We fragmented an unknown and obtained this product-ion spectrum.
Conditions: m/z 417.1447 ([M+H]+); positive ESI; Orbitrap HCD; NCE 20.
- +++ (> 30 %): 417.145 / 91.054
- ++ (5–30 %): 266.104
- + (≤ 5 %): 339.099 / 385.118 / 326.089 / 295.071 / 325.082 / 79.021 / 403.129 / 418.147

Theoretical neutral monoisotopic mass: 416.1372. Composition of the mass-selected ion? C24H21N2O5+. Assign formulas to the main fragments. 339.099 C18H15N2O5+; 91.054 C7H7+. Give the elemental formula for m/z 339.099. C18H15N2O5+. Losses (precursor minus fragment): C6H6 (benzene) to 339.099. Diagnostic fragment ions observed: 91.054 = benzyl/tropylium. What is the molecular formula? C24H20N2O5. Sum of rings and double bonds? 16. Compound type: Organoheterocyclic compounds > Azoles > Pyrazoles. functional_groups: ester; phenol; methoxy; benzene ring; pyrazole. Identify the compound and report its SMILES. COC(=O)c1ccc(Oc2cn[nH]c2-c2ccc(OCc3ccccc3)cc2O)cc1.
